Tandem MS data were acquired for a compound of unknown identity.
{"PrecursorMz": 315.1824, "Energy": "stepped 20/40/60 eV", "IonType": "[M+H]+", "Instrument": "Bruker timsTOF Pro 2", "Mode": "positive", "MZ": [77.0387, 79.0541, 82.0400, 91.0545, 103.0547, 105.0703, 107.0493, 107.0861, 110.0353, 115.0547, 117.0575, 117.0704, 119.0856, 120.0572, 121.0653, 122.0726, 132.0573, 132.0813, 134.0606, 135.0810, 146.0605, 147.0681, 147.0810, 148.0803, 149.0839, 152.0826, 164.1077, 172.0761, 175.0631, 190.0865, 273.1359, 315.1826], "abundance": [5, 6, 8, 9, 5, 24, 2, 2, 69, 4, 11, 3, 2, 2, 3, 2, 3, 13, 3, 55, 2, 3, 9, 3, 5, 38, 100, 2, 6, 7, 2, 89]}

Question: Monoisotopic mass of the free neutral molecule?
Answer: 314.1743
Question: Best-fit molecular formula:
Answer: C17H22N4O2
Question: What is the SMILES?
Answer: COc1cccc2c1CCN(C(=O)Nc1ccn(C(C)C)n1)C2
